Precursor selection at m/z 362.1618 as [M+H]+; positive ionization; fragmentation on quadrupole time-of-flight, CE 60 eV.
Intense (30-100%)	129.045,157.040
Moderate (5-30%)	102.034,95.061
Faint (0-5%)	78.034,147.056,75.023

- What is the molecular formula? C20H19N5O2
- Canonical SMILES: O=C(Nc1ccccn1)C1CCCN(C(=O)c2ccc3nccnc3c2)C1
- Any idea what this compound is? N-(pyridin-2-yl)-1-(quinoxaline-6-carbonyl)piperidine-3-carboxamide
